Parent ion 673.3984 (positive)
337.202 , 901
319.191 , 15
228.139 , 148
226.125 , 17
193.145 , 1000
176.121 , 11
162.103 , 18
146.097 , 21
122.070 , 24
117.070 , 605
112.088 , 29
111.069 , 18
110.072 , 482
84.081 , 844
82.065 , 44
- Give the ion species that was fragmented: [2M+H]+
- Which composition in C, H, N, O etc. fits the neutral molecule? C20H24N4O
- Formula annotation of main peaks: 337.202 C20H25N4O+; 193.145 C10H17N4+; 117.070 C9H9+; 110.072 C5H8N3+; 84.081 C5H10N+
- Structure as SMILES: CN(c1cccnn1)C1CCN(C(=O)C2CCc3ccccc32)CC1
- Instrument: Bruker timsTOF Pro 2
- Collision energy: 60 eV
- CCS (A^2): 250.5
